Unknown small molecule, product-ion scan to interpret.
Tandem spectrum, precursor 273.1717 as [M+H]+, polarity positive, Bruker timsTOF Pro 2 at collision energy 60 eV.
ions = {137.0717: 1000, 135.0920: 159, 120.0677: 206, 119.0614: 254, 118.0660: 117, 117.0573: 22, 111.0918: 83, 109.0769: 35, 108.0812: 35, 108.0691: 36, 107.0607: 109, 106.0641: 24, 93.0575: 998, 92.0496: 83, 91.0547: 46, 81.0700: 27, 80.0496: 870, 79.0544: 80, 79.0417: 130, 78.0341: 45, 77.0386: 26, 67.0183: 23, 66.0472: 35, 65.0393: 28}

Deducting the [M+H]+ adduct from the precursor gives 273.1717 - 1.0073 = 272.1644 Da.
11 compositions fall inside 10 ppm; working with C15H20N4O (+2.6 ppm; RDBE 8).
Given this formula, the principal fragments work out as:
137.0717 C7H9N2O+, loss of C8H12N2
120.0677 C7H8N2+, loss of C8H13N2O
119.0614 C7H7N2+, loss of C8H14N2O
93.0575 C6H7N+, loss of C9H14N3O
80.0496 C5H6N+, loss of C10H15N3O
With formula C15H20N4O, the structure that explains the spectrum is CCN(Cc1ccncc1)C(=O)c1c(C)nn(C)c1C.
Other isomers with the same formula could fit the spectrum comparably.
